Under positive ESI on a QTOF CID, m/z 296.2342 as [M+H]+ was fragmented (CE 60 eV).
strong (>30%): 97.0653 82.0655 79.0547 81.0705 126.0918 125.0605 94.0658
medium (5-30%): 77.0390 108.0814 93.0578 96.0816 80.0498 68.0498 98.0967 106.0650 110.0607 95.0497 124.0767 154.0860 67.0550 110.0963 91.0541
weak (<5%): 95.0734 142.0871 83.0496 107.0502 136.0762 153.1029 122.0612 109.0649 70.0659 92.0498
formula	C16H29N3O2
smiles	CN(C)C1(CNC(=O)C23CNCC2CCOC3)CCCC1
